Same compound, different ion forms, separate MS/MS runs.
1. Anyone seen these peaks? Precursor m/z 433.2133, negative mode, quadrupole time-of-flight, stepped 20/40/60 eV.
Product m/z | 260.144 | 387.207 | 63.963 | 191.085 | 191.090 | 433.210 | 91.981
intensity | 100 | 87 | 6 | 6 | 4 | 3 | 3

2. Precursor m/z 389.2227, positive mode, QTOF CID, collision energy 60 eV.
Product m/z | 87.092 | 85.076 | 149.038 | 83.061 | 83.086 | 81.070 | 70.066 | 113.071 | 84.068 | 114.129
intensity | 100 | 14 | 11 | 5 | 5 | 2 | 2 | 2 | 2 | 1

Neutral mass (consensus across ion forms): 388.2151 from 433.2133 as [M+HCOO]-, 388.2154 from 389.2227 as [M+H]+
1. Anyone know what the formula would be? C17H32N4O4S
2. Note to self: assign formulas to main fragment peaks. from the [M+H]+ precursor, 87.092 C4H11N2+; 85.076 C4H9N2+; 83.086 C6H11+; 83.061 C4H7N2+
3. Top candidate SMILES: CN(C1CCCCC1)S(=O)(=O)N1CCN(C(=O)NC2CCOCC2)CC1
